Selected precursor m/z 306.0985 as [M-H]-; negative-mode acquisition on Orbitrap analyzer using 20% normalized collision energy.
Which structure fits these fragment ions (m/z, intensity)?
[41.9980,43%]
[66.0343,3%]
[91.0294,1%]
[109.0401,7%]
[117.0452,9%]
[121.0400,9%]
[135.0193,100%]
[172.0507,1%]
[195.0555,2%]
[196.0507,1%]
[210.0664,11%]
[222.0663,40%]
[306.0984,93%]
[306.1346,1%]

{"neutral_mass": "307.1069", "precursor_ion": "C16H12N5O2-", "fragments": "222.0663 C13H8N3O-, 210.0664 C12H8N3O-, 41.9980 CNO-", "diagnostic_ions": "41.9980 = cyanate", "formula": "C16H13N5O2", "rdbe": "13", "groups": "amide; nitrile; benzene ring", "smiles": "c1(NC(=O)c2cccn2Cc2noc(C)n2)cccc(C#N)c1", "name": "N-(3-cyanophenyl)-1-[(5-methyl-1,2,4-oxadiazol-3-yl)methyl]-1H-pyrrole-2-carboxamide"}
